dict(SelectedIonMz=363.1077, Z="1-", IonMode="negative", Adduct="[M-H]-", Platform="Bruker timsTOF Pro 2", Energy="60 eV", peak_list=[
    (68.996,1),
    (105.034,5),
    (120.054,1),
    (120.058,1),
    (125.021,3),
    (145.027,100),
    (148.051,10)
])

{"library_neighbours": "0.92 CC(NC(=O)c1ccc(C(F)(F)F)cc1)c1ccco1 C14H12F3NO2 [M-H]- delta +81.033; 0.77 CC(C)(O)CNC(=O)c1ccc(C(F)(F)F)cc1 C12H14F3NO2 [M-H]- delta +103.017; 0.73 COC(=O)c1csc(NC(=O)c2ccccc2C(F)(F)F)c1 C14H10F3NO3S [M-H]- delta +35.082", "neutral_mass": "364.1147", "formula": "C17H15F3N4O2", "precursor_ion": "C17H14F3N4O2-", "fragments": "148.051 C7H6N3O-, 145.027 C7H4F3-, 105.034 C7H5O-", "smiles": "O=C1CN(c2ccc(NC(=O)c3ccccc3C(F)(F)F)cn2)CCN1"}
